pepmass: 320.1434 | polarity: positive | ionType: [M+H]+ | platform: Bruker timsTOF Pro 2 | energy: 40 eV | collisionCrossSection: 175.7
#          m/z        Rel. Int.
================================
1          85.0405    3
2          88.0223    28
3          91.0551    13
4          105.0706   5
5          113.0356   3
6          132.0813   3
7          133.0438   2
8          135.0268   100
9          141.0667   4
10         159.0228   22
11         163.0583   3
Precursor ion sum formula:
C16H22N3O2S+
Main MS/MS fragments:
141.0667 C6H9N2O2+, 135.0268 C8H7S+, 105.0706 C8H9+, 91.0551 C7H7+, 88.0223 C3H6NS+
Suggest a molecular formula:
C16H21N3O2S
Note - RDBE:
8
Write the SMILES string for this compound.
C=CCNC(=O)NC(=O)CN1CCSCC1c1ccccc1
Can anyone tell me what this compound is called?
1-[2-(3-phenylthiomorpholin-4-yl)acetyl]-3-(prop-2-en-1-yl)urea
